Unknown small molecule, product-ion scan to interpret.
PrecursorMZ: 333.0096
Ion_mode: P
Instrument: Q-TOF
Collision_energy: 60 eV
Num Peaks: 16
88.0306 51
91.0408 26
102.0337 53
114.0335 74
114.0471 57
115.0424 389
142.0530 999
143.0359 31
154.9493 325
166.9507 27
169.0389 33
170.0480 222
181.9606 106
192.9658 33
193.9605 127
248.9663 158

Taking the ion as [M+H]+, the neutral mass is 333.0096 - 1.0073 = 332.0023 Da.
The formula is C12H9BrN6O (+0.6 ppm, RDBE 11).
Interpretation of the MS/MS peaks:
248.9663 C10H6BrN2O+, loss of C2H4N4
169.0389 C10H5N2O+, loss of C2H5BrN4
154.9493 C6H4Br+, loss of C6H6N6O
142.0530 C9H6N2+, loss of C3H4BrN4O
Cleaved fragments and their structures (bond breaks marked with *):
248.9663 *C(=O)c1cnn(-c2ccc(Br)cc2)c1
169.0389 *C(=O)c1cnn(-c2ccc(*)cc2)c1
154.9493 *c1ccc(Br)cc1
142.0530 *c1ccc(-n2cc(*)cn2)cc1
Identified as 1-(4-bromophenyl)-N-(4H-1,2,4-triazol-3-yl)-1H-pyrazole-4-carboxamide (C12H9BrN6O); SMILES: O=C(Nc1nnc[nH]1)c1cnn(-c2ccc(Br)cc2)c1
